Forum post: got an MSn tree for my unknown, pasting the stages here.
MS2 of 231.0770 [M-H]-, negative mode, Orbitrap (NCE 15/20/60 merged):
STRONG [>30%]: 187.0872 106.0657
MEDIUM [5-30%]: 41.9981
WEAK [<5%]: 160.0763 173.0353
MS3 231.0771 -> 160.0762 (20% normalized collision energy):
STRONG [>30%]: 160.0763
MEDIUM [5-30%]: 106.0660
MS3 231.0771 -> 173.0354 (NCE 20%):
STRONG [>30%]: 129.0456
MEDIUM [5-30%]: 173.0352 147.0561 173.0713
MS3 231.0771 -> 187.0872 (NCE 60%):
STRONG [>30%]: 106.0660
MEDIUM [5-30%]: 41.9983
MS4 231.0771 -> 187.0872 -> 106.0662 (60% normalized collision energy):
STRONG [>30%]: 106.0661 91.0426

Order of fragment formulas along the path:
C12H11N2O3- -(C2HNO2)-> C10H10NO-
C12H11N2O3- -(C3H6O)-> C9H5N2O2-
C12H11N2O3- -(CO2)-> C11H11N2O- -(C4H3NO)-> C7H8N-
1. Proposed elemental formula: C12H12N2O3
2. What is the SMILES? Cc1cccc(N2N=C(C(=O)O)CCC2=O)c1
3. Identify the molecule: 1-(3-methylphenyl)-6-oxo-1,4,5,6-tetrahydropyridazine-3-carboxylic acid
